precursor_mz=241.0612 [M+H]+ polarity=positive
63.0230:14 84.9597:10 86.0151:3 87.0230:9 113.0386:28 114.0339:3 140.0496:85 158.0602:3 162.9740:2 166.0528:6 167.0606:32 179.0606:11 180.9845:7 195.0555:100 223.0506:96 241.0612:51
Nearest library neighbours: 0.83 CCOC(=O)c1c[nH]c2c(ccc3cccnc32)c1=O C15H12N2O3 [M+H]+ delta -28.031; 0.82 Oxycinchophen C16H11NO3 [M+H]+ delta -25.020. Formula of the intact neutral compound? C13H8N2O3. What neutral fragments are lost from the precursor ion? H2O (water) to 223.0506, CH2O2 (formic acid (or H2O + CO)) to 195.0555. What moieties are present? carboxylic acid, benzene ring, pyridine. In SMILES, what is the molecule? O=C(O)c1c[nH]c2c(ccc3cccnc32)c1=O. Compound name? 1,4-DPCA. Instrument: Orbitrap ID-X, MSn scans merged into one pseudo-MS2. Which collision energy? NCE 20/40/45/60 merged.
